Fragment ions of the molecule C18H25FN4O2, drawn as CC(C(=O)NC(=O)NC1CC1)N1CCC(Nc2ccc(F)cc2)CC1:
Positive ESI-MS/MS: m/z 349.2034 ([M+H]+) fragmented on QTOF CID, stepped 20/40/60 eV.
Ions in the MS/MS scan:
98.0974 5
99.0562 2
110.0975 7
153.1031 33
155.1186 2
164.0877 8
181.0979 19
221.1456 9
292.1473 100
Ion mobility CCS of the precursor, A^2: 189.4
